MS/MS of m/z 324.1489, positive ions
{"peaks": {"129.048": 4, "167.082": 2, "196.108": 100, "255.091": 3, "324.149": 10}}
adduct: [M+H]+
neutral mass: 323.1416
candidate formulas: C14H21N5O2S (+0.1 ppm), C14H27ClNO3P (-0.3 ppm), C12H23FN3O4P (+1.9 ppm), C22H17N3 (-1.9 ppm); 17 CHNOPSFCl formulas within 5 ppm
formula: C14H21N5O2S
fragments: 196.108 C9H14N3O2+, 129.048 C5H9N2S+
smiles: CCN1C(=O)C2CN(Cc3nc(C(C)C)ns3)CCN2C1=O
instrument: Orbitrap ID-X
collision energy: NCE 20%
